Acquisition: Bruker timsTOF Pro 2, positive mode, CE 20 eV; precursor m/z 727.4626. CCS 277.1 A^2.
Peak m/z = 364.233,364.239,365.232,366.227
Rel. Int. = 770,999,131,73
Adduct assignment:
[2M+H]+
Exact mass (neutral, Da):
363.2270
Formula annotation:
C18H29N5O3
